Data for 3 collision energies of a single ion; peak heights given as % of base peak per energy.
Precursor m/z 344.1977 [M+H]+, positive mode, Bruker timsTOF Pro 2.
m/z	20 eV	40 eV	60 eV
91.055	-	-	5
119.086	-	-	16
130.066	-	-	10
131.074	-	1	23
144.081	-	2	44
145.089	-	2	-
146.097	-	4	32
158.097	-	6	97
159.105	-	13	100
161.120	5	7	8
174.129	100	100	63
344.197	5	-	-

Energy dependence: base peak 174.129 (C12H16N+) at low CE -> 159.105 (C11H13N+) at high CE.
- Key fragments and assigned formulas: 174.129 C12H16N+; 159.105 C11H13N+; 158.097 C11H12N+; 146.097 C10H12N+; 144.081 C10H10N+; 131.074 C9H9N+; 130.066 C9H8N+; 119.086 C9H11+
- Anyone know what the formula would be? C19H25N3O3
- Which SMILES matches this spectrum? COC1(c2nnc(CN3CCCc4ccc(C)c(C)c43)o2)CCOC1
